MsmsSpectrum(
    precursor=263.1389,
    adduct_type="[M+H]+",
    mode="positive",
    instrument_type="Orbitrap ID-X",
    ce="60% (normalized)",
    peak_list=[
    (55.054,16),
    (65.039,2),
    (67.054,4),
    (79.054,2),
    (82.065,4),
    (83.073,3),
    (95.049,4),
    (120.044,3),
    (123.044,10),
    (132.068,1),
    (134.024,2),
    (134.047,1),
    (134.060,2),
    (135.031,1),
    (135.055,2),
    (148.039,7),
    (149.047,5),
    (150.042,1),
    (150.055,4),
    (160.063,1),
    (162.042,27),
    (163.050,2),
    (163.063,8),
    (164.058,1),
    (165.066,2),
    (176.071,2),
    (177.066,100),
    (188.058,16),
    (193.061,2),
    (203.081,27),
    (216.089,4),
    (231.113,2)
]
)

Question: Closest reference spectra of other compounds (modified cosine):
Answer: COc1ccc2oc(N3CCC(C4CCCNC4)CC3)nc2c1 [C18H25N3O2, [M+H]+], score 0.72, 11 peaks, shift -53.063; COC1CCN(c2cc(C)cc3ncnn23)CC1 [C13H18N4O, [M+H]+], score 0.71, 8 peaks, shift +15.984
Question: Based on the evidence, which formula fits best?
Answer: C14H18N2O3
Question: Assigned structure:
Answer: COc1ccc2oc(N3CCC(OC)CC3)nc2c1
